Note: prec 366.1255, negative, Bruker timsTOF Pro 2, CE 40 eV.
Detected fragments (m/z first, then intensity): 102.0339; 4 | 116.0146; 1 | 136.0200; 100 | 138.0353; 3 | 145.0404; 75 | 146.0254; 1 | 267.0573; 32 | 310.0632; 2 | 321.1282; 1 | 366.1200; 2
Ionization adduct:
[M-H]-
Neutral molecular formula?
C20H18FN3O3
Compound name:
N-(7-fluoro-2,2-dimethyl-3,4-dihydro-2H-1-benzopyran-4-yl)-4-oxo-3,4-dihydrophthalazine-1-carboxamide
Enter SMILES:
CC1(C)CC(NC(=O)c2n[nH]c(=O)c3ccccc23)c2ccc(F)cc2O1
